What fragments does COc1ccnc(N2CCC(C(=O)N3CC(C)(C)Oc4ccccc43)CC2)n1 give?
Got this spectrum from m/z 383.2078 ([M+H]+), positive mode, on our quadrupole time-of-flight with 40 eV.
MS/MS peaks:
BIG PEAKS, >30%:
138.067 [C6H8N3O+], 192.114 [C10H14N3O+], 220.109 [C11H14N3O2+]
MID-SIZE PEAKS, 5-30%:
164.085
SMALL PEAKS, <5%:
109.040 [C5H5N2O+], 176.083 [C9H10N3O+], 190.098 [C10H12N3O+], 191.106, 202.098 [C11H12N3O+], 258.149 [C16H20NO2+]
CCS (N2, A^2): 193.5
